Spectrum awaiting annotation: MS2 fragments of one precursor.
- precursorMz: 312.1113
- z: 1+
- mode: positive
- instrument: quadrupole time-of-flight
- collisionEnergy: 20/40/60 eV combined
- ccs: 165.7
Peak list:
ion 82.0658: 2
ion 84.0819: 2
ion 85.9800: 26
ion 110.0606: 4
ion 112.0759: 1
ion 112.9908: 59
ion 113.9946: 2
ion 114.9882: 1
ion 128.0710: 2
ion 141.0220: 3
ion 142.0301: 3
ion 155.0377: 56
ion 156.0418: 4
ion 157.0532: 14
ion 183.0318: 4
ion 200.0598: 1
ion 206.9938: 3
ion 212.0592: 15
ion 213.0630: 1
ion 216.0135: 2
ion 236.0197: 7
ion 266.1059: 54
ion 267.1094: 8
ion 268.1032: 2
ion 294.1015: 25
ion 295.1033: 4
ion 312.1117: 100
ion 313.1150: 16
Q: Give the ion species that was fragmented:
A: [M+H]+
Q: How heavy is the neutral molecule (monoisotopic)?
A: 311.1037
Q: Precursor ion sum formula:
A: C14H19ClN3O3+
Q: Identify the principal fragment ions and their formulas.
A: 266.1059 C13H17ClN3O+, 155.0377 C7H8ClN2+, 112.9908 C4H2ClN2+
Q: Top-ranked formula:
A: C14H18ClN3O3
Q: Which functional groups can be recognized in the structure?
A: carboxylic acid; amide; piperidine; pyrimidine; aryl chloride
Q: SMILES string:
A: CC(C)c1ncc(Cl)c(C(=O)N2CCC(C(=O)O)CC2)n1
